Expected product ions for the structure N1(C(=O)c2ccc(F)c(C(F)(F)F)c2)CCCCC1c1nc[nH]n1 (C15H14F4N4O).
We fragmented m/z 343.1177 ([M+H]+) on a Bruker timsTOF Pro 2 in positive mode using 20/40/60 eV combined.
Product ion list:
strong (30-100%): 191.013,343.119,163.017. medium (5-30%): 136.088,84.082. weak (0-5%): 274.080.
